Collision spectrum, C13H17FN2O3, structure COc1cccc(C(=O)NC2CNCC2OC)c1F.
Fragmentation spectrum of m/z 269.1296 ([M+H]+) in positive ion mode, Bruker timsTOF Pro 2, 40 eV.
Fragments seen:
BEGIN PEAKS
153.035,1.000 [C8H6FO2+]
68.050,0.292 [C4H6N+]
125.040,0.256 [C7H6FO+]
95.029,0.109 [C6H4F+]
77.039,0.107 [C6H5+]
127.056,0.095 [C7H8FO+]
110.017,0.091 [C6H3FO+]
112.033,0.073 [C6H5FO+]
170.062,0.051 [C8H9FNO2+]
97.045,0.033 [C6H6F+]
END PEAKS
